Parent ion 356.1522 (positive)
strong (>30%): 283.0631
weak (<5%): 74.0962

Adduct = [M+H]+
Neutral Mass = 355.1451
Formula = C20H22ClN3O
Name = amodiaquine
Smiles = CCN(CC)Cc1cc(Nc2ccnc3cc(Cl)ccc23)ccc1O
Instrument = Orbitrap ID-X
Collision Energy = NCE 30%
